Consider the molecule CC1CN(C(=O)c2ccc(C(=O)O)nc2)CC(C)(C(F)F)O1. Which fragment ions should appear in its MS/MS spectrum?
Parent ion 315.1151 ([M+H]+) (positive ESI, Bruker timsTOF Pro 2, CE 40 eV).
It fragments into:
74.0039	12
78.0336	2	C5H4N+
84.0446	7	C4H6NO+
91.0355	2	C4H5F2+
114.0355	6	C5H5FNO+
134.0418	22	C5H6F2NO+
164.0881	2	C7H12F2NO+
192.0838	100	C8H12F2NO2+
269.1099	4	C13H15F2N2O2+
Ion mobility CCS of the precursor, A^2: 170.3
